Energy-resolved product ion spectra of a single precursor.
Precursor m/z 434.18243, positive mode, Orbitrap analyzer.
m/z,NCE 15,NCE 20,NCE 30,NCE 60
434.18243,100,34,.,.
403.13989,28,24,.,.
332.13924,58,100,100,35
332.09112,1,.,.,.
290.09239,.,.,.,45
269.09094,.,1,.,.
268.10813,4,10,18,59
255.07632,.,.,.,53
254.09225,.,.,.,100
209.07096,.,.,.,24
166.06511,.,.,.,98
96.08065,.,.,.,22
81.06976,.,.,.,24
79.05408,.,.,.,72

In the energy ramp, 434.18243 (C23H24N5O4+) starts as the base peak and 254.09225 (C14H12N3O2+) ends as it.
Q: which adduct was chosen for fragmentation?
[M+H]+
Based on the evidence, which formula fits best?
C23H23N5O4
Best-matching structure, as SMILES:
o1nc(C)c2c(C(=O)NCC3CCCC34NC(=O)NC4=O)cc(-c3ccc(C)cc3)nc12
